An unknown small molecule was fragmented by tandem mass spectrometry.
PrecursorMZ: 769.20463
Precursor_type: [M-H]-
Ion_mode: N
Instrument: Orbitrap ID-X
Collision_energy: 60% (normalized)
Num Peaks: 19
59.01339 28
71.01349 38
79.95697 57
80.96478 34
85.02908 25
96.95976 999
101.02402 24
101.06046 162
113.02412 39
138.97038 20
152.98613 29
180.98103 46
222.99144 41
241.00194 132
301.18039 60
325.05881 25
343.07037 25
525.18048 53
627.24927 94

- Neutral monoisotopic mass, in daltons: 770.2126
- PRECURSOR_FORMULA: C31H45O18S2-
- Note: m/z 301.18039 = C19H25O3-
- For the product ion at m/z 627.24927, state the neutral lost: CH2O6S
- Any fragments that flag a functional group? 113.02412 = hexuronic-acid or hexose ring fragment, 96.95976 = hydrogen sulfate, 79.95697 = SO3 radical anion
- Chemical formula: C31H46O18S2
- Pathway/superclass/class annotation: Terpenoids > Diterpenoids > Norkaurane diterpenoids
- Putative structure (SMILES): C=C1C2CCC3C4(C)CC(OC5OC(CO)C(OS(=O)(=O)O)C(OS(=O)(=O)O)C5OC(=O)CC(C)C)CC(C(=O)O)(C(=O)O)C4CCC3(C2)C1O
- Known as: Carboxyatractyloside
